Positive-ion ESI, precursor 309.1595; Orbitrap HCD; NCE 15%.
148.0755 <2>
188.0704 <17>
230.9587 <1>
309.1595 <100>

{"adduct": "[M+H]+", "neutral_mass": "308.1525", "formula": "C19H20N2O2", "fragments": "188.0704 C11H10NO2+", "smiles": "C1CC1C(=O)Nc1cccc(C(=O)N(CC)c2ccccc2)c1"}
